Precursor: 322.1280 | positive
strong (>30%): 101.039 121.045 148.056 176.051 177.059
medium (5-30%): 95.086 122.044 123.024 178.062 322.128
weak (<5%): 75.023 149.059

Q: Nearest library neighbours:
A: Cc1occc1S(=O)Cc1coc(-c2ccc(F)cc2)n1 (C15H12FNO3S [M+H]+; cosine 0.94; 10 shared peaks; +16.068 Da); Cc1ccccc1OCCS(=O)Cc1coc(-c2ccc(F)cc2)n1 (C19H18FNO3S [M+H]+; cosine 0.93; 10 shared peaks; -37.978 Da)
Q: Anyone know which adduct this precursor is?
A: [M+H]+
Q: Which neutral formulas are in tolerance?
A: C17H20FNO2S (+2.6 ppm), C11H23Cl2F2N3O (+6.5 ppm), C9H19ClF3N5O2 (+8.7 ppm); 45 CHNOPSFCl formulas within 10 ppm
Q: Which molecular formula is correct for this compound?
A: C17H20FNO2S
Q: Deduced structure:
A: O=S(Cc1coc(-c2cccc(F)c2)n1)CC1CCCCC1
Q: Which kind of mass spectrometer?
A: Bruker timsTOF Pro 2
Q: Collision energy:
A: 20/40/60 eV combined
Q: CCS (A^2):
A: 176.9
